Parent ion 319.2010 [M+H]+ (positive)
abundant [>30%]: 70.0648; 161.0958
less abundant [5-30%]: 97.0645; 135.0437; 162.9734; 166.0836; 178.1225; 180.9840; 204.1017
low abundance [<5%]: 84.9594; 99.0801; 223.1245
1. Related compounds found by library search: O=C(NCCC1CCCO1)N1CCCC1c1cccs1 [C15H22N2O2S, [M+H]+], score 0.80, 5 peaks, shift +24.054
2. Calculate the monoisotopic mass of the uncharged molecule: 318.1943
3. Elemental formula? C18H26N2O3
4. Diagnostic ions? 70.0648 = pyrrolinium (proline/pyrrolidine immonium)
5. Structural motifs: methoxy, urea, benzene ring, pyrrolidine
6. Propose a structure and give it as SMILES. COc1ccc(C2CCCN2C(=O)NCC2CCOCC2)cc1
7. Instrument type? Orbitrap ID-X
8. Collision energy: NCE 30
